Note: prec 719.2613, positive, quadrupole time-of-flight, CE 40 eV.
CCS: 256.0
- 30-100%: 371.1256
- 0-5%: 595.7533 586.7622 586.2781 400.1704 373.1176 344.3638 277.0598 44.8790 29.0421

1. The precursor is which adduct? [2M+Na]+
2. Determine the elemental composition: C17H21ClN4O2
3. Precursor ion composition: C34H42Cl2N8NaO4+
